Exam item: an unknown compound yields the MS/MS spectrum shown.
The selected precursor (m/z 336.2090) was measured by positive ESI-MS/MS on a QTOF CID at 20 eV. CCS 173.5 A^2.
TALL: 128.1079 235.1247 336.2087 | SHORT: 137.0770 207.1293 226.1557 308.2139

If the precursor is [M+H]+, then M = 336.2090 - 1.0073 = 335.2017 Da.
Accurate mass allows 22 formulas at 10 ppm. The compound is C18H26FN3O2 (+2.4 ppm, 7 rings plus double bonds).
Subformula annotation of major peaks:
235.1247 C13H16FN2O+, loss of C5H11NO
128.1079 C7H14NO+, loss of C11H13FN2O
Rough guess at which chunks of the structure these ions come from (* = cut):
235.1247 *CCN1CCNC(=O)C1c1ccc(F)cc1C
128.1079 *CCN1CCOC(C)C1
The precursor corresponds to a C18H26FN3O2 species with structure Cc1cc(F)ccc1C1C(=O)NCCN1CCN1CCOC(C)C1.
